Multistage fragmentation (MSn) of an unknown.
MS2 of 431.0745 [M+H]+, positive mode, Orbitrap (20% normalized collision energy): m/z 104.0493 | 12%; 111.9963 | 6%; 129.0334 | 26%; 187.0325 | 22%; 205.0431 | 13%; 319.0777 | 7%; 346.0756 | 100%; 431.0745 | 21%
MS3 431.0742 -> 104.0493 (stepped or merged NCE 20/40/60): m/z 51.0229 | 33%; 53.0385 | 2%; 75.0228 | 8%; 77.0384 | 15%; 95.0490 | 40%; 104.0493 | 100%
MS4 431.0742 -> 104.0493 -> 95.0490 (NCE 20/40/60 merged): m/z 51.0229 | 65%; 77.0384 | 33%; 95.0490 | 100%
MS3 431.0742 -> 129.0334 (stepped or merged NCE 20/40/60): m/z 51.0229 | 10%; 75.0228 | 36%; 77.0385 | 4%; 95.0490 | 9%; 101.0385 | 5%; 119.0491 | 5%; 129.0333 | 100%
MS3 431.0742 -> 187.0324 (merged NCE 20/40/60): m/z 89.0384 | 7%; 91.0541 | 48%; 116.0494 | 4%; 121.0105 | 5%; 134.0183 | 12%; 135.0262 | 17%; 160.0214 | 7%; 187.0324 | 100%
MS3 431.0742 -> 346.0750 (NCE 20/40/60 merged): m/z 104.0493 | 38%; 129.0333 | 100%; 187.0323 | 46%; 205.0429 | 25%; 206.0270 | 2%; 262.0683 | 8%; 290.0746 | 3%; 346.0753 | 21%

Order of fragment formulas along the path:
C21H15N6OS2+ -(C3H3NS)-> C18H12N5OS+
1. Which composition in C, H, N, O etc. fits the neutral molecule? C21H14N6OS2
2. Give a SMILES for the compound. O=c1c(N=Nc2nccs2)c(-c2ccccc2)[nH]n1-c1nc(-c2ccccc2)cs1
3. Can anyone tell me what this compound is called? BTSA1
